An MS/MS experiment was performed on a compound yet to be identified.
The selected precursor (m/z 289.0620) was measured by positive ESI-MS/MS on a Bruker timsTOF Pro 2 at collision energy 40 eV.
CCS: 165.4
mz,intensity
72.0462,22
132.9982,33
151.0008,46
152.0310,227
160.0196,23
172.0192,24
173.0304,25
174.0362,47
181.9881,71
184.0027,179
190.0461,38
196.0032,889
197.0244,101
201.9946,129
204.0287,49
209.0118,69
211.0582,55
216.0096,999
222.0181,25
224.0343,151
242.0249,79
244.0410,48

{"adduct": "[M+H]+", "neutral_mass": "288.0544", "precursor_ion": "C12H12F3N2OS+", "fragments": "224.0343 C11H8F2NS+; 216.0096 C9H5F3NS+; 196.0032 C9H4F2NS+; 184.0027 C8H4F2NS+; 152.0310 C8H4F2N+", "formula": "C12H11F3N2OS", "rdbe": "7", "groups": "amide; nitrile; thioether; benzene ring; trifluoromethyl", "smiles": "S(c1ccc(C#N)c(C(F)(F)F)c1)C(CC)C(N)=O"}
